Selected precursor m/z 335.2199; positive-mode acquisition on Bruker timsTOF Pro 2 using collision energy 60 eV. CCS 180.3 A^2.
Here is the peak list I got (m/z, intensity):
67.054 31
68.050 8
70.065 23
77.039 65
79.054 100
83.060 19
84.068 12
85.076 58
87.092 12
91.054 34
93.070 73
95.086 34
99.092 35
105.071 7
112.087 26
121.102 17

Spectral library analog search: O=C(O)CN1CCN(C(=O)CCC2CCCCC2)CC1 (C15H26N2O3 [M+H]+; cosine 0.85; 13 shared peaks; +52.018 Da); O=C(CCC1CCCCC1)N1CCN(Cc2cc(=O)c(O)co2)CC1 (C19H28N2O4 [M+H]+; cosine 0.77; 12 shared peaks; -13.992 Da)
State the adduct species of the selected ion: [M+H]+
Write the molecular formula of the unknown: C16H26N6O2
Composition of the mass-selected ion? C16H27N6O2+
Substance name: 3-cyclohexyl-1-{4-[2-(1H-1,2,3,4-tetrazol-1-yl)acetyl]piperazin-1-yl}propan-1-one
Canonical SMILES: O=C(CCC1CCCCC1)N1CCN(C(=O)Cn2cnnn2)CC1
